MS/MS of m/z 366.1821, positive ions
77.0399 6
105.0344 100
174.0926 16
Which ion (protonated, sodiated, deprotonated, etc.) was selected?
[M+H]+
Candidate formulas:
C21H23N3O3 (+2.4 ppm), C21H23F4N (-5.0 ppm), C16H29F2N3S2 (-6.2 ppm), C14H28FN5OS2 (+7.9 ppm), C11H24ClF4N7 (+8.3 ppm); 54 CHNOPSFCl formulas within 10 ppm
Which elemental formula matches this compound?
C21H23N3O3
What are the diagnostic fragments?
105.0344 = benzoyl; 77.0399 = phenyl
SMILES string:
O=C(NCCNC(=O)C1CCCN1C(=O)c1ccccc1)c1ccccc1
Library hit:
N-{2-[(1-benzoylpyrrolidin-2-yl)formamido]ethyl}benzamide
Which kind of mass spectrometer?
Bruker timsTOF Pro 2
Which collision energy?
40 eV
CCS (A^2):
188.6
